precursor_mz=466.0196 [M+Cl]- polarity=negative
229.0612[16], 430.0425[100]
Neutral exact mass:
431.0507
Formulas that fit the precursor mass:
C20H15ClFN3O3S (-1.1 ppm), C17H15F2NO8S (+3.6 ppm), C14H19F2NO8S2 (-4.2 ppm); 146 CHNOPSFCl formulas within 5 ppm
Which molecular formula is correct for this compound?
C20H15ClFN3O3S
Q: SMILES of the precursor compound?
CCn1c(SCC(=O)Nc2ccc(F)c(Cl)c2)nc2c(oc3ccccc32)c1=O
Which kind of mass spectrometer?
Orbitrap ID-X
CE:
NCE 15%
